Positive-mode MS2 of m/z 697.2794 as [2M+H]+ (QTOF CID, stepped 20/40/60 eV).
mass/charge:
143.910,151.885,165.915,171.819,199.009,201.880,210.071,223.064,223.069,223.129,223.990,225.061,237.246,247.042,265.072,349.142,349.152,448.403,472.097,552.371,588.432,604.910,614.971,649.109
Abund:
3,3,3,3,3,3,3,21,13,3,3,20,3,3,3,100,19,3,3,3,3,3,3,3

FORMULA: C17H21ClN4O2
SMILES: CCCCc1nc(CNc2cc(N3CCCC3=O)ccc2Cl)no1
